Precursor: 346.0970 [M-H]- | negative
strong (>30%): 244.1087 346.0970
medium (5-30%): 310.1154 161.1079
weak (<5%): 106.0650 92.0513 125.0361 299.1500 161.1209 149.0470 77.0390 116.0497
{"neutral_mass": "347.1037", "formula": "C17H18ClN3O3", "groups": "amide; aniline nitrogen; benzene ring; piperazine; furan; aryl chloride", "smiles": "C(NC(=O)c1ccc(Cl)o1)C(=O)N1CCN(c2ccccc2)CC1", "instrument": "Bruker timsTOF Pro 2", "collision_energy": "stepped 20/40/60 eV", "ccs": "183.2"}
